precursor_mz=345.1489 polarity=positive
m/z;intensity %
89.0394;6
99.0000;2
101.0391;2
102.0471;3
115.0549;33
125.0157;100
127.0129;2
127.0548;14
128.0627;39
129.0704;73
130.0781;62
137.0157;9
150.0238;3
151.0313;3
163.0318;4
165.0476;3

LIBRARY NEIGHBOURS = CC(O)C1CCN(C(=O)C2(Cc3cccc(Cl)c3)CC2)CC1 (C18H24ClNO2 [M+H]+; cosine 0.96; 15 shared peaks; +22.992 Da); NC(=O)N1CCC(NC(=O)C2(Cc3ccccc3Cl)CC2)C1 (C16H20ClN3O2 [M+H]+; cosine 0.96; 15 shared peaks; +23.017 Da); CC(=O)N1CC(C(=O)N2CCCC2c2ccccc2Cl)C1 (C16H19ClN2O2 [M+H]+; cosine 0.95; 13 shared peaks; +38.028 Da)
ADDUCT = [M+H]+
NEUTRAL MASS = 344.1404
CANDIDATE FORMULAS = C12H23ClF2N4O3 (-3.1 ppm), C18H21ClN4O (+3.6 ppm), C21H19F3O (+8.2 ppm), C19H16N6O (+8.9 ppm); 69 CHNOPSFCl formulas within 10 ppm
FORMULA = C18H21ClN4O
RDBE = 10
SMILES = Cc1nnc(CNC(=O)C2(Cc3ccccc3Cl)CC2)n1C1CC1
INSTRUMENT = Bruker timsTOF Pro 2
COLLISION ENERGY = 60 eV
